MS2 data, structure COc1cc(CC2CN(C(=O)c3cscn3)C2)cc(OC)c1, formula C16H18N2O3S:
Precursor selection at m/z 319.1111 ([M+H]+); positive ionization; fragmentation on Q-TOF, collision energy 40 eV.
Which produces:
191.108 : 0.50, 176.084 : 0.67, 175.076 : 0.17, 161.060 : 0.50, 160.089 : 0.59, 159.081 : 0.24, 151.076 : 0.12, 145.065 : 0.27, 144.058 : 0.15, 137.060 : 0.18, 133.065 : 0.17, 129.070 : 0.12, 121.065 : 0.33, 114.001 : 0.20, 111.986 : 1.00, 91.055 : 0.11
